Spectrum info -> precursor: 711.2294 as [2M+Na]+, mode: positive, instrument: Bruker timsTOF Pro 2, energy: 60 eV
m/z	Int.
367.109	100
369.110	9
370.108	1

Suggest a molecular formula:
C18H20N2O3S
